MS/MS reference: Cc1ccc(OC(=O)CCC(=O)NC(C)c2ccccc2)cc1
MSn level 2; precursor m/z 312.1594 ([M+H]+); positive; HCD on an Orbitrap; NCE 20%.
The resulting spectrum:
strong (>30%): 100.0391 105.0697
medium (5-30%): 312.1598 191.0702 204.1019
weak (<5%): 174.0912 208.0969
